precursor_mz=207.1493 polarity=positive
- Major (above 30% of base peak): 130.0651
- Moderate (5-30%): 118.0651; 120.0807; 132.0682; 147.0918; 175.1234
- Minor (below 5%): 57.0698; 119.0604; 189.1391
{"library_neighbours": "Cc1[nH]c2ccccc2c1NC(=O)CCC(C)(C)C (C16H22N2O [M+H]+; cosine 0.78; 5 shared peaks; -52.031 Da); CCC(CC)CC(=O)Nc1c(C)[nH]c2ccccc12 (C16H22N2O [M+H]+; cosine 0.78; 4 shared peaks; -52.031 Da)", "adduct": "[M+H]+", "formula": "C12H18N2O", "precursor_ion": "C12H19N2O+", "class": "Toluenes", "groups": "benzene ring", "smiles": "CCCCc1ccc(N=CNO)c(C)c1", "instrument": "Orbitrap ID-X", "collision_energy": "60% (normalized)"}
